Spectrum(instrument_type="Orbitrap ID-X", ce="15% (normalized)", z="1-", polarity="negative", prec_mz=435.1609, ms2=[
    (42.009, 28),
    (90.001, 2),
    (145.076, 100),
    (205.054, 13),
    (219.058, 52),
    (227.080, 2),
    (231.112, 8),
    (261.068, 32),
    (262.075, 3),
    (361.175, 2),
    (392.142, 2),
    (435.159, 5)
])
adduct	[M-H]-
formula	C22H24N6O2S
smiles	CCc1ccccc1-n1nnnc1SCC(=O)NCCc1c[nH]c2cc(OC)ccc12
name	2-[1-(2-ethylphenyl)tetrazol-5-yl]sulfanyl-N-[2-(6-methoxy-1H-indol-3-yl)ethyl]acetamide
